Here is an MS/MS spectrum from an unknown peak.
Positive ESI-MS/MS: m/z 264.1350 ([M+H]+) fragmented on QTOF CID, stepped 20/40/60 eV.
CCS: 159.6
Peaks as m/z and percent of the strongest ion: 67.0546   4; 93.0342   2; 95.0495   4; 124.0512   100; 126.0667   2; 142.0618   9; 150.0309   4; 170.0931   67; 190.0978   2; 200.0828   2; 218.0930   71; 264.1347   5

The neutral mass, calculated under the [M+H]+ assumption, is 264.1350 - 1.0073 = 263.1277 Da.
How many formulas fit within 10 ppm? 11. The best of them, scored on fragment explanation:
C13H17N3O3 +2.8 ppm, 99%
C11H22NO4P -3.5 ppm, 99%
C7H18N7O2P +6.7 ppm, 99%
Candidate C13H17N3O3 preferred (+2.8 ppm, RDBE 7); candidates such as C11H22NO4P achieve the same coverage only with more heteroatom kinds.
Sub-formulas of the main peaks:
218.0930 C11H12N3O2+, loss of ethanol (C2H6O)
170.0931 C7H12N3O2+, loss of C6H6O
150.0309 C6H4N3O2+, loss of C7H14O
142.0618 C5H8N3O2+, loss of C8H10O
124.0512 C5H6N3O+, loss of C8H12O2
Bond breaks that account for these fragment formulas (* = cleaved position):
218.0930 *C(=O)c1cn(C)nc1NC(=O)C1CC=CC1
170.0931 *Nc1nn(C)cc1C(=O)OCC
150.0309 *C(=O)Nc1nn(C)cc1C(*)=O
142.0618 *Nc1nn(C)cc1C(=O)O*
Verdict: CCOC(=O)c1cn(C)nc1NC(=O)C1CC=CC1 (formula C13H17N3O3).
